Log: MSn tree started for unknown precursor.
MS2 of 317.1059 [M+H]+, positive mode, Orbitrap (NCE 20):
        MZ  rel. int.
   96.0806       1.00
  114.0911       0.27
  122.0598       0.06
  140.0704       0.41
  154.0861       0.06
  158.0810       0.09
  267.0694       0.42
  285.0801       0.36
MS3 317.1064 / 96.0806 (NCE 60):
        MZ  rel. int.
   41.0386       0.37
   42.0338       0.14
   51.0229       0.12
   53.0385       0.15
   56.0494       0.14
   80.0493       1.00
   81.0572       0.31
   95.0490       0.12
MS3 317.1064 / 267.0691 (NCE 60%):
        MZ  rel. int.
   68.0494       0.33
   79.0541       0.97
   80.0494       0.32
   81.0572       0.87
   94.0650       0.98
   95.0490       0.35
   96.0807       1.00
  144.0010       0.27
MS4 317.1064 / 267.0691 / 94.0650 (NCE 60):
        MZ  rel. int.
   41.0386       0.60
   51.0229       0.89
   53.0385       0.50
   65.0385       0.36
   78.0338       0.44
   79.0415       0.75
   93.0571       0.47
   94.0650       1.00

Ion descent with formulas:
C14H19ClFN2O3+, minus C8H9ClFNO3 gives C6H10N+
C14H19ClFN2O3+, minus CH6O2 gives C13H13ClFN2O+, minus C7H5ClFNO gives C6H8N+
formula: C14H18ClFN2O3
smiles: COC1(CO)CCN(C(=O)Nc2cccc(F)c2Cl)CC1
